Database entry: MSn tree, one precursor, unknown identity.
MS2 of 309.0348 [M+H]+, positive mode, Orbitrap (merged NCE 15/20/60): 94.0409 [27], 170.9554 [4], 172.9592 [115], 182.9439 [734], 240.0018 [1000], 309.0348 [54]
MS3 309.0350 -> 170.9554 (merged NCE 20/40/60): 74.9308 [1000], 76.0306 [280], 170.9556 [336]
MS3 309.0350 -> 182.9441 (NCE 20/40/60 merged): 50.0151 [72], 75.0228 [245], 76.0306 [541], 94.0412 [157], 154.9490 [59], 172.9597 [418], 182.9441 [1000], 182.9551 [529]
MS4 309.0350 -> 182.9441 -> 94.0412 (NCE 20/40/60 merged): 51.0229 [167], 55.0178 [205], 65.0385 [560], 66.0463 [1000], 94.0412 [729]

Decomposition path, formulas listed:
C12H14BrN4O+ -(C5H10N4)-> C7H4BrO+
1. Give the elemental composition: C12H13BrN4O
2. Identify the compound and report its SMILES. Brc1cccc(C(=O)NCC(C)n2cncn2)c1
